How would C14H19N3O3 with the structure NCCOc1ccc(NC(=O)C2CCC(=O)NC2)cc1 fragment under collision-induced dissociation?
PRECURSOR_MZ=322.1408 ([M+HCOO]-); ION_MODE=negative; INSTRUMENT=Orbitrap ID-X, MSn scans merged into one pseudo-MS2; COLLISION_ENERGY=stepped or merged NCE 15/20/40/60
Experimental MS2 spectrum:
strong (>30%): 134.0247 [C7H4NO2-] 232.0854 [C12H12N2O3-] 276.1354 [C14H18N3O3-]
medium (5-30%): 78.0349 [C5H4N-] 106.0299 [C6H4NO-]
weak (<5%): 44.9977 107.0377 [C6H5NO-] 118.0299 [C7H4NO-]
